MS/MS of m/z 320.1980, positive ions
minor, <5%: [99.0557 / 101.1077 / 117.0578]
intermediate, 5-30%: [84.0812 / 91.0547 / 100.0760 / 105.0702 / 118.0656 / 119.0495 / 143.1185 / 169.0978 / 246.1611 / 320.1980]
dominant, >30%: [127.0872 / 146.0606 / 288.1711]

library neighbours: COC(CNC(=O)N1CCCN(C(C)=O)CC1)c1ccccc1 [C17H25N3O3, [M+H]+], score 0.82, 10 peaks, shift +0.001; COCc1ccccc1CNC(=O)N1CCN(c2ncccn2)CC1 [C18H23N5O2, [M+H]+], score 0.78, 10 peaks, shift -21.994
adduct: [M+H]+
formula: C17H25N3O3
rdbe: 7
groups: amide; methoxy; urea; benzene ring
smiles: O(C)Cc1ccccc1CNC(=O)N1CCCN(C(C)=O)CC1
instrument: Bruker timsTOF Pro 2
collision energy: 20/40/60 eV combined
